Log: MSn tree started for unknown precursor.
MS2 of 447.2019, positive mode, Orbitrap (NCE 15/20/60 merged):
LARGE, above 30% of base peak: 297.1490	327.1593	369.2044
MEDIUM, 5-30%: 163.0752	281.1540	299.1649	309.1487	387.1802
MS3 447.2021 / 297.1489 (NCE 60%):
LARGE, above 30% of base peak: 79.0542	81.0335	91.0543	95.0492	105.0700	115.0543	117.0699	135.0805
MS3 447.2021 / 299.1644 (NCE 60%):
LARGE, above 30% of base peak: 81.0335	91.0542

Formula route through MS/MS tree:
C24H31O8+, minus C5H10O5 gives C19H21O3+
C24H31O8+, minus C5H8O5 gives C19H23O3+
Adduct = [M+H]+
Formula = C24H30O8
Smiles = CC(=O)OCC12C(=O)CC(C)C3(CC(c4ccoc4)OC3OC(C)=O)C1CCCC21CO1
Name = Gnaphalidin
Reported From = Teucrium gnaphalodes
